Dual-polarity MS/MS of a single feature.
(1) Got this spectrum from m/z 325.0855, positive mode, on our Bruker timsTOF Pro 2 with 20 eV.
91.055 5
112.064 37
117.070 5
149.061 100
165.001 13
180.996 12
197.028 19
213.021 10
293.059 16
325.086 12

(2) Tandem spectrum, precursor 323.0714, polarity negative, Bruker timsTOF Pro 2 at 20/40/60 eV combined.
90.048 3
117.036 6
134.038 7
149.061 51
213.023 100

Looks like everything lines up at 324.0782 from 325.0855 as [M+H]+, 324.0787 from 323.0714 as [M-H]- neutral.
Question: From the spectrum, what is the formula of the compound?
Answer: C14H16N2O5S
Question: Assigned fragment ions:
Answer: from the [M-H]- precursor, 213.023 C9H9O4S-; 149.061 C9H9O2-; 134.038 C8H6O2-; 117.036 C8H5O-
Question: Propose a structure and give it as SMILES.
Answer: COC(=O)c1cccc(S(=O)(=O)Nc2c(C)noc2C)c1C
